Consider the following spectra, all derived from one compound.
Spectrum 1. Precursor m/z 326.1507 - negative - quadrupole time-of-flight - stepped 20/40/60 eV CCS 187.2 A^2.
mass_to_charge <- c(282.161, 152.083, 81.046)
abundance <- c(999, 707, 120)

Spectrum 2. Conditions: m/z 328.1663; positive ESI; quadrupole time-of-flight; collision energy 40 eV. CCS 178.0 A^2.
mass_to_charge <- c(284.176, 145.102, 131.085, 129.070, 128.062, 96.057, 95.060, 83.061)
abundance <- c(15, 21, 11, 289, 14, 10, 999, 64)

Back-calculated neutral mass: 327.1580 from 326.1507 as [M-H]-, 327.1590 from 328.1663 as [M+H]+.
Question: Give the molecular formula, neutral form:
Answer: C18H21N3O3
Question: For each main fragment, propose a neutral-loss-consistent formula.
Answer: from the [M+H]+ precursor, 129.070 C10H9+, 95.060 C5H7N2+, 83.061 C4H7N2+
Question: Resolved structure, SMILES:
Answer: Cn1nccc1C(NC(=O)CC1CCc2ccccc2C1)C(=O)O
